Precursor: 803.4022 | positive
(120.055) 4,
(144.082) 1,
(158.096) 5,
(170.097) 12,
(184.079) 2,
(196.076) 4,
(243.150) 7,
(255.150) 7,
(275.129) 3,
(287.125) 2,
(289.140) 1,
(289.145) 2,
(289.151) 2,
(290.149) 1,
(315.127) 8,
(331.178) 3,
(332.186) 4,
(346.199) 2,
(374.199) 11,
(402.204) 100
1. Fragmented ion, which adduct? [2M+H]+
2. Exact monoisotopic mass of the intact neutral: 401.1964
3. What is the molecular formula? C22H23N7O
4. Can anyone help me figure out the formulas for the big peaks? 402.204 C22H24N7O+; 120.055 C6H6N3+
5. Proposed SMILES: CCCNC(=O)c1nnn(-c2cccc3c2CCN(c2ncccc2C#N)C3)c1C
6. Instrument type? Bruker timsTOF Pro 2
7. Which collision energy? 20/40/60 eV combined
8. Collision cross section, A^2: 285.4
